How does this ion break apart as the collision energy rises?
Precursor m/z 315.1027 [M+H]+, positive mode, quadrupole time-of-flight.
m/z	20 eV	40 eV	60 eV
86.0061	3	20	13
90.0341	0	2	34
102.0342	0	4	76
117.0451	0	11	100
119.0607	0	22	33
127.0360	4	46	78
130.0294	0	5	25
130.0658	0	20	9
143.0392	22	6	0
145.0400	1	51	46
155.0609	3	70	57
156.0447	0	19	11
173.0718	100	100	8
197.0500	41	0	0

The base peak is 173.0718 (C10H9N2O+) when the collision energy is low and 117.0451 (C7H5N2+) when it is high.
FRAGMENTS: 197.0500 C7H9N4OS+, 173.0718 C10H9N2O+, 156.0447 C10H6NO+, 155.0609 C10H7N2+, 145.0400 C8H5N2O+, 143.0392 C4H7N4S+, 130.0658 C9H8N+, 130.0294 C8H4NO+
FORMULA: C14H14N6OS
SMILES: N#Cc1ccccc1NC(=O)CCSc1nnnn1C1CC1
